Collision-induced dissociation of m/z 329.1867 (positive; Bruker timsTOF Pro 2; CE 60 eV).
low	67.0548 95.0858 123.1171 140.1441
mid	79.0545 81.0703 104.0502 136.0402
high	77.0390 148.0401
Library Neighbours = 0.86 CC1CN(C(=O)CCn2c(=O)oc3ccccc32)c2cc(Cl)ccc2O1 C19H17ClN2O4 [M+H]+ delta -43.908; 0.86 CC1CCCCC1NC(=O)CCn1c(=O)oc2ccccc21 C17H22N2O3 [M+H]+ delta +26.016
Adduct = [M+H]+
Formula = C19H24N2O3
Fragments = 148.0401 C8H6NO2+, 136.0402 C7H6NO2+, 104.0502 C7H6N+, 81.0703 C6H9+, 77.0390 C6H5+
Groups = amide; benzene ring; pyrrolidine
Smiles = O=C(CCn1c(=O)oc2ccccc21)N1CCCC1C1CCCC1
